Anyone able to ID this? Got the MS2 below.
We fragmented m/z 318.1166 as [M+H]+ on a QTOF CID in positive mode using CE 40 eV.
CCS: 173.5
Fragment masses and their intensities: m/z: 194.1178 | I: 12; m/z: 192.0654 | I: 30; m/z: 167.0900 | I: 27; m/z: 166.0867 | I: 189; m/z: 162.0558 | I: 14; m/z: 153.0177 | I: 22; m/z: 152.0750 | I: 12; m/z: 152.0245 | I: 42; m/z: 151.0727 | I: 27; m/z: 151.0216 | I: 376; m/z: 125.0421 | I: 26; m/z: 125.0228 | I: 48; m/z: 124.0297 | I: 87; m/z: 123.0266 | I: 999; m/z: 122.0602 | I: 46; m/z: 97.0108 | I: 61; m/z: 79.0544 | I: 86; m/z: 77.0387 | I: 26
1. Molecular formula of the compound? C17H19NO3S
2. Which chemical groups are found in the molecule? amide, methoxy, benzene ring, thiophene
3. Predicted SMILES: COc1cc(C)c(NC(=O)c2sccc2C2CC2)cc1OC
